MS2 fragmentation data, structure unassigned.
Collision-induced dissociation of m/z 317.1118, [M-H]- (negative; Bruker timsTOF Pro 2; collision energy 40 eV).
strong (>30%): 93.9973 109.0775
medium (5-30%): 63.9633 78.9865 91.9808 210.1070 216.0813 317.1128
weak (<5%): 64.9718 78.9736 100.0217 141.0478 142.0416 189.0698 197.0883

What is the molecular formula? C12H22N4O2S2. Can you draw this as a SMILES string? CC(C)c1nsc(N2CCCC(CNS(C)(=O)=O)C2)n1. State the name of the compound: N-({1-[3-(propan-2-yl)-1,2,4-thiadiazol-5-yl]piperidin-3-yl}methyl)methanesulfonamide.
